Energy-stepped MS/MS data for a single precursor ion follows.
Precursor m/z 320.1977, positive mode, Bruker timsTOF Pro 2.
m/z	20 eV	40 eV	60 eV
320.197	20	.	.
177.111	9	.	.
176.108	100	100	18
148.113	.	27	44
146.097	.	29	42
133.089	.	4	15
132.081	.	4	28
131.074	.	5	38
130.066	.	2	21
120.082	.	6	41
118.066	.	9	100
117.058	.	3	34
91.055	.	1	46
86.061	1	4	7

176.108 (C11H14NO+) is most intense at low collision energy but is overtaken by 118.066 (C8H8N+) at high collision energy.
adduct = [M+H]+
formula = C17H25N3O3
smiles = C1COCCN1c1ccccc1CN(C)C(=O)C1CC(O)CN1
